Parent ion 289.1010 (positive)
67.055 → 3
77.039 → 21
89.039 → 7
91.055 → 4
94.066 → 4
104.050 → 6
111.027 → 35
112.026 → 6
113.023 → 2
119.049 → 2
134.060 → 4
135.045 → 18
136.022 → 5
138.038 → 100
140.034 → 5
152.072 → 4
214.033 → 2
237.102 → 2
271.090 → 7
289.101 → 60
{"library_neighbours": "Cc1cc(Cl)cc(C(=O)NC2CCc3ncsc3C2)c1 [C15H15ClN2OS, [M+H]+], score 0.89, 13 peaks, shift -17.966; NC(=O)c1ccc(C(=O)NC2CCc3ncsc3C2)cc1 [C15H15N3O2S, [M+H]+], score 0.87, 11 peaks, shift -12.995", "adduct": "[M+H]+", "formula": "C15H16N2O2S", "precursor_ion": "C15H17N2O2S+", "diagnostic_ions": "91.055 = benzyl/tropylium; 77.039 = phenyl", "smiles": "O=C(NC1CCc2ncsc2C1)c1cccc(CO)c1", "name": "3-(hydroxymethyl)-N-[(6S)-4,5,6,7-tetrahydro-1,3-benzothiazol-6-yl]benzamide", "instrument": "Bruker timsTOF Pro 2", "collision_energy": "stepped 20/40/60 eV", "ccs": "172.5"}
